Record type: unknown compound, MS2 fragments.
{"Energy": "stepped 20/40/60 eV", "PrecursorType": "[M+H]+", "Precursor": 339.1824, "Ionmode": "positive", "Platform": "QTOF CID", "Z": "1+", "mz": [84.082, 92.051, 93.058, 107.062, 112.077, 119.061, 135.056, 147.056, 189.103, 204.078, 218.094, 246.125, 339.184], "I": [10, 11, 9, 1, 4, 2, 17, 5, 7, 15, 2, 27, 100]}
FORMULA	C19H22N4O2
NAME	3-methyl-3-(2-oxo-1-phenylpiperidin-3-yl)-1-[(pyridin-4-yl)methyl]urea
SMILES	CN(C(=O)NCc1ccncc1)C1CCCN(c2ccccc2)C1=O
